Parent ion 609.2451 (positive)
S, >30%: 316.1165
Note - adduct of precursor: [2M+Na]+. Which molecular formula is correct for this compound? C15H19NO5. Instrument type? Bruker timsTOF Pro 2. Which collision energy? 20 eV. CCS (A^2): 236.9.
